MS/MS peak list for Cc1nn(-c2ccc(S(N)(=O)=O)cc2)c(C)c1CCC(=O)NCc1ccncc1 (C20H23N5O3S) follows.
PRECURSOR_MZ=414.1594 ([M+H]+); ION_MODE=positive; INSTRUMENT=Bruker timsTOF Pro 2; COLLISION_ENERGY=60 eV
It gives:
mass: 264.0813 183.0923 184.0998 143.0735 169.0770 197.0382 142.0656 107.0608 198.1148 182.0851 115.0544 197.1086 199.1217 199.0879 92.0503 80.0497
Relative intensity: 100.0 50.4 49.4 26.0 14.3 12.1 9.0 7.7 5.2 4.2 3.9 3.7 3.6 3.2 3.2 3.1
CCS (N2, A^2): 186.8
